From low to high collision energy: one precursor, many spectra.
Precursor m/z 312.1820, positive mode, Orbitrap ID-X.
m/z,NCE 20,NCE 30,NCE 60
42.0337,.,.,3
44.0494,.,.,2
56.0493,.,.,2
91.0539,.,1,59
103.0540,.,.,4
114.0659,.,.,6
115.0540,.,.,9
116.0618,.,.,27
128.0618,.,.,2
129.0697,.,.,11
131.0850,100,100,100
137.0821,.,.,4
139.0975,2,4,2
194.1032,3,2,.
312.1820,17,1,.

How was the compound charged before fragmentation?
[M+H-H2O]+
For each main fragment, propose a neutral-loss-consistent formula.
131.0850 C10H11+; 129.0697 C10H9+; 116.0618 C9H8+; 91.0539 C7H7+
Formula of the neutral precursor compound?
C17H23N5O2
Write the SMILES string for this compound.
Cc1nc2n(n1)CCN(C(=O)NCc1ccc(C(C)(C)O)cc1)C2
